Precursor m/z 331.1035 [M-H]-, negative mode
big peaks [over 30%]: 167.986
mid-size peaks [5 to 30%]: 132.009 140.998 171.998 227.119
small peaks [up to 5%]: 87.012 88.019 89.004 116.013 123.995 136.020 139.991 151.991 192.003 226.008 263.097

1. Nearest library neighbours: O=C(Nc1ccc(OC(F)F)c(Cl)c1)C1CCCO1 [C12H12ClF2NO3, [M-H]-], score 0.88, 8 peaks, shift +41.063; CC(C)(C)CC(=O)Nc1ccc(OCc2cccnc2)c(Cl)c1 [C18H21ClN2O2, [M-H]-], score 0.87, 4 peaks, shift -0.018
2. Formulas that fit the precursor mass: C15H19ClF2N2O2 (+1.4 ppm), C10H16N6O7 (+8.2 ppm), C13H18ClF5N2 (+8.8 ppm); 71 CHNOPSFCl formulas within 10 ppm
3. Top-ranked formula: C15H19ClF2N2O2
4. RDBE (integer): 6
5. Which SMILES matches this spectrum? c1(OC(F)F)ccc(NC(=O)C2CCN(C)C(C)C2)cc1Cl
6. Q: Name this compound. (2S,4S)-N-[3-chloro-4-(difluoromethoxy)phenyl]-1,2-dimethylpiperidine-4-carboxamide
7. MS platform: Bruker timsTOF Pro 2
8. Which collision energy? 60 eV
9. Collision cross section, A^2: 178.8
